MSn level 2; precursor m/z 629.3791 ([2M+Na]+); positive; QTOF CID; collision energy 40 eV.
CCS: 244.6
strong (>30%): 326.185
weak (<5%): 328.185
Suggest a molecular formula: C17H25N3O2
